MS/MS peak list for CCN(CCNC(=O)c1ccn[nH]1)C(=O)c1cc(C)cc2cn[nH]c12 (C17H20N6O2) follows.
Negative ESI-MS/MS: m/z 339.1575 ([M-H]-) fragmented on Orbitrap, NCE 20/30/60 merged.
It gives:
strong (>30%): 339.157 202.098 174.067 131.061
medium (5-30%): 245.140 175.051 67.030 41.998
